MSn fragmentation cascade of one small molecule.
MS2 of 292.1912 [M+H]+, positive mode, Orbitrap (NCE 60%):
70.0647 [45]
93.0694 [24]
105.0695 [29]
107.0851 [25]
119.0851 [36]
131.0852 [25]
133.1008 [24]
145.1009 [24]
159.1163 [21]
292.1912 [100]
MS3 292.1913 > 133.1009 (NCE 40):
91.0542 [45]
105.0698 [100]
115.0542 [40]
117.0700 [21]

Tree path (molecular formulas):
C17H26NO3+ -(C7H13NO3)-> C10H13+
Q: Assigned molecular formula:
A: C17H25NO3
Q: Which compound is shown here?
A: 2-Oxostenine
Q: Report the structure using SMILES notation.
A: CCC1C2CCCCN3C(=O)CC(C4C(C)C(=O)OC14)C23
